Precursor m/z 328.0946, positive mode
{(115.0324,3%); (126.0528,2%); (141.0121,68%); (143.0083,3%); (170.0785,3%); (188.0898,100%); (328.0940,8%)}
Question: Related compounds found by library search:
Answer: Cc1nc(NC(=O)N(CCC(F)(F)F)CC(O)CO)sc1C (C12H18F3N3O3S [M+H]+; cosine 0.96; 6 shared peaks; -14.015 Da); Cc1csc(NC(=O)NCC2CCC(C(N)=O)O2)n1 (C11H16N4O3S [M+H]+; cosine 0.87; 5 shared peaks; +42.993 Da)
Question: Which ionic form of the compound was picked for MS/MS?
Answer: [M+H]+
Question: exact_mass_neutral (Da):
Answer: 327.0864
Question: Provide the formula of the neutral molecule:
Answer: C11H16F3N3O3S
Question: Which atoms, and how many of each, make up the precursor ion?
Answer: C11H17F3N3O3S+
Question: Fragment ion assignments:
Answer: 188.0898 C6H13F3NO2+; 141.0121 C5H5N2OS+
Question: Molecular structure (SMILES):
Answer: Cc1csc(NC(=O)N(CCC(F)(F)F)CC(O)CO)n1
Question: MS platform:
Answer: Bruker timsTOF Pro 2
Question: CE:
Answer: 20 eV
Question: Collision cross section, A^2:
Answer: 168.6
